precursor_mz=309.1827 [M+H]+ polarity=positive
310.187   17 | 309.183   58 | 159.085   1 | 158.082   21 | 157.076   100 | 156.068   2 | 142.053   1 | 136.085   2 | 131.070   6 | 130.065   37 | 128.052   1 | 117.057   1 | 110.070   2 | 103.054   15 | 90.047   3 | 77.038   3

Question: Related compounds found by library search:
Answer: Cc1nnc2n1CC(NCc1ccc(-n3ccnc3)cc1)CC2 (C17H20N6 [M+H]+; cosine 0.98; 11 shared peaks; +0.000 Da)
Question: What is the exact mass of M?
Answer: 308.1749
Question: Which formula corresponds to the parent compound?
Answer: C17H20N6
Question: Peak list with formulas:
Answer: 157.076 C10H9N2+
Question: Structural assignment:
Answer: Cc1cc(N2CCN(Cc3nc4ccccc4[nH]3)CC2)ncn1
Question: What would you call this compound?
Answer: 2-{[4-(6-methylpyrimidin-4-yl)piperazin-1-yl]methyl}-1H-1,3-benzodiazole
Question: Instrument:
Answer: Bruker timsTOF Pro 2
Question: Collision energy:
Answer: 20/40/60 eV combined
Question: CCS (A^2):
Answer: 167.2
